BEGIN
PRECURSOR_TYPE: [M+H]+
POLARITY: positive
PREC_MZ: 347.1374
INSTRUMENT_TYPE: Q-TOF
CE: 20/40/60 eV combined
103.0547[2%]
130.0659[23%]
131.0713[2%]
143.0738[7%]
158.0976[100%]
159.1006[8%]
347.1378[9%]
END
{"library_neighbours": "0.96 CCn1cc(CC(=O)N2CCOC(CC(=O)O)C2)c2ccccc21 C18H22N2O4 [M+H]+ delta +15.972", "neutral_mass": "346.1293", "candidate_formulas": "C12H26O9S (+1.1 ppm), C19H17F3N2O (+2.4 ppm), C14H23F4O3P (-5.7 ppm); 75 CHNOPSFCl formulas within 10 ppm", "formula": "C19H17F3N2O", "precursor_ion": "C19H18F3N2O+", "smiles": "CCn1cc(CC(=O)Nc2ccccc2C(F)(F)F)c2ccccc21"}
